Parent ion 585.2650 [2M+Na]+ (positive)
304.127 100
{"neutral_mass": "281.1376", "formula": "C13H19N3O4", "fragments": "304.127 C13H19N3NaO4+", "instrument": "Bruker timsTOF Pro 2", "collision_energy": "stepped 20/40/60 eV", "ccs": "234.8"}
